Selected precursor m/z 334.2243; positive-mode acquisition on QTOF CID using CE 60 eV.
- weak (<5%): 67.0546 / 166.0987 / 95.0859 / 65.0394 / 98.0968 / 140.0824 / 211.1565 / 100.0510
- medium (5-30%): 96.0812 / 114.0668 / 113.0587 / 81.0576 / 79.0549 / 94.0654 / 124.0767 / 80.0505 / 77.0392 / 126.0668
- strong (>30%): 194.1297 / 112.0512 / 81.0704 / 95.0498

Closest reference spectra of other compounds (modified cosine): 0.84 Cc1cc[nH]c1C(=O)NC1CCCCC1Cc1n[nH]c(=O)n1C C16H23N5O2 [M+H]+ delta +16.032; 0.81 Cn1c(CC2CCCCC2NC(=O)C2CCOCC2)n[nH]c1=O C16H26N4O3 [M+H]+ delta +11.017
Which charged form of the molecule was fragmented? [M+H]+
Monoisotopic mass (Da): 333.2165
Candidate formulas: C17H27N5O2 (+1.6 ppm), C14H28FN5O3 (-1.8 ppm), C12H25F2N9 (-9.2 ppm); 13 CHNOPSFCl formulas within 10 ppm
Provide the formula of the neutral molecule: C17H27N5O2
Major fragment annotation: 194.1297 C10H16N3O+, 112.0512 C4H6N3O+, 96.0812 C6H10N+, 95.0498 C6H7O+, 81.0704 C6H9+
Molecular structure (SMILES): Cn1c(CC2CCCCC2NC(=O)C=C2CCNCC2)n[nH]c1=O
